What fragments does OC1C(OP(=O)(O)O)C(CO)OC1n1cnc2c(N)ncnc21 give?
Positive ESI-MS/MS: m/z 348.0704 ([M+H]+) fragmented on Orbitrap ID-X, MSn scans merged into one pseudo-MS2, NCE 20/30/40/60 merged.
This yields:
Dominant (>30%): [136.062]
Intermediate (5-30%): [65.013	67.029	85.028	92.024	98.984	119.035	137.046	348.070]
Minor (<5%): [55.029	69.033	94.040	97.028	109.051	164.995]
